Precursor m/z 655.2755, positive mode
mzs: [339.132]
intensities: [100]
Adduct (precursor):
[2M+Na]+
Mass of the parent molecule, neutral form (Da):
316.1423
So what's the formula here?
C17H20N2O4
Peak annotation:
339.132 C17H20N2NaO4+
Instrument:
Bruker timsTOF Pro 2
Collision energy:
stepped 20/40/60 eV
Collision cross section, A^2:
252.9
